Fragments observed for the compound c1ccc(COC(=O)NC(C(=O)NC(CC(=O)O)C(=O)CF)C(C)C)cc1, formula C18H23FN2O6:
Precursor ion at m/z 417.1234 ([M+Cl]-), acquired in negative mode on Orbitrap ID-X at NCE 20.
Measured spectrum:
mz,intensity,formula
209.093,100,C10H13N2O3-
273.088,74,C14H13N2O4-
381.145,12,C18H22FN2O6-
141.067,11,C6H9N2O2-
253.082,7,C11H13N2O5-
167.083,3,C8H11N2O2-
